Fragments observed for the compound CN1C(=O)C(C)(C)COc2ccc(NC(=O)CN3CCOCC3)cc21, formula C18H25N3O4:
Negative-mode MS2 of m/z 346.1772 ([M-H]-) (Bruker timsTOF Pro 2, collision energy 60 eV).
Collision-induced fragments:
(161.036 100%) C8H5N2O2-; (159.020 14%) C8H3N2O2-
(105.046 5%) C6H5N2-; (133.041 5%) C7H5N2O-
(134.027 3%); (189.066 2%) C10H9N2O2-
